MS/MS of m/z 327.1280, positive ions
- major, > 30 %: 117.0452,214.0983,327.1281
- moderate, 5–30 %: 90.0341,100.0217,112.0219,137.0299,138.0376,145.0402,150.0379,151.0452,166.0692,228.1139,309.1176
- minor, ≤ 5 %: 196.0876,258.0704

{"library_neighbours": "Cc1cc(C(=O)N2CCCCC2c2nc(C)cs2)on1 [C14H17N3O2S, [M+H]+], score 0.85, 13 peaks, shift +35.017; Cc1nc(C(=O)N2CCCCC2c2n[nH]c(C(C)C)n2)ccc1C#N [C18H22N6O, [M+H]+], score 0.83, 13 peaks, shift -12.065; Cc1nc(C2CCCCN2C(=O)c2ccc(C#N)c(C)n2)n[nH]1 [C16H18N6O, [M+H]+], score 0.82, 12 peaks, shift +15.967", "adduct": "[M+H]+", "neutral_mass": "326.1201", "candidate_formulas": "C14H19FN4O2S (-1.7 ppm), C17H18N4OS (+1.8 ppm), C10H15FN10S (+6.5 ppm); 54 CHNOPSFCl formulas within 10 ppm", "formula": "C17H18N4OS", "smiles": "Cc1csc(C2CCCCN2C(=O)c2ccc(C#N)c(C)n2)n1", "instrument": "Bruker timsTOF Pro 2", "collision_energy": "20/40/60 eV combined", "ccs": "178.2"}
